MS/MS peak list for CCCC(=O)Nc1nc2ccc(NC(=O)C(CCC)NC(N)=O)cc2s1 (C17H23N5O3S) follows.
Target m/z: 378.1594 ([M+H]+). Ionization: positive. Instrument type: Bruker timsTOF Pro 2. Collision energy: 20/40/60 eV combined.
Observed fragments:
W, <5%: 165.0359 361.1341
M, 5-30%: 72.0816 115.0873 133.0642 150.0251 190.0440 192.0232 291.0922 308.1185 335.1544 378.1604
S, >30%: 166.0437 220.0909 236.0859 265.1126
